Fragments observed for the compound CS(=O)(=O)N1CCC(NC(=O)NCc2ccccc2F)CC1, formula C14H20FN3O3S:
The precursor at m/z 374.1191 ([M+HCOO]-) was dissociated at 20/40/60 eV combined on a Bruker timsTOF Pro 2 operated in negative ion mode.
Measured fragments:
strong (>30%): 177.070 328.114 374.119
medium (5-30%): 78.986 93.995
weak (<5%): 329.125
